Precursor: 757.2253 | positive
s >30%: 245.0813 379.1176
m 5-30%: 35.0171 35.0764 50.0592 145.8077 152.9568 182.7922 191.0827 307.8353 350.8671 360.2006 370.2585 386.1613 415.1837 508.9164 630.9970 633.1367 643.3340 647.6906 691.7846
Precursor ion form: [2M+H]+. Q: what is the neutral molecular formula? C18H22N2O3S2. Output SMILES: N1(C(=O)c2c(C)cccc2NS(=O)(=O)c2ccc(CC)s2)CCCC1. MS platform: Bruker timsTOF Pro 2. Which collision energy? stepped 20/40/60 eV. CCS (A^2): 253.2.
